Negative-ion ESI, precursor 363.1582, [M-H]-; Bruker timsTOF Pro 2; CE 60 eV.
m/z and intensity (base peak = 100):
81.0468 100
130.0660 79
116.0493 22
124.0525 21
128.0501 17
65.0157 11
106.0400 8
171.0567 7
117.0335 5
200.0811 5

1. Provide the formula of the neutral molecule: C19H20N6O2
2. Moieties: amide; benzene ring; pyrazole
3. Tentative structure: Cc1cc(C(=O)NCc2ccc3c(c2)CN(C(=O)c2cc(C)n[nH]2)C3)[nH]n1
